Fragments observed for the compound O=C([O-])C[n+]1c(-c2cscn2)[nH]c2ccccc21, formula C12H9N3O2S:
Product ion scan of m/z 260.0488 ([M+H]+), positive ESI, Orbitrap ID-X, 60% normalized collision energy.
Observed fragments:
86.0058 8
129.0446 32
131.0601 9
143.0602 18
145.0759 22
147.0551 22
155.0602 8
156.0680 44
161.0709 7
170.0712 17
174.0246 35
175.0324 15
187.0323 100
189.0480 28
202.0433 14
214.0433 64
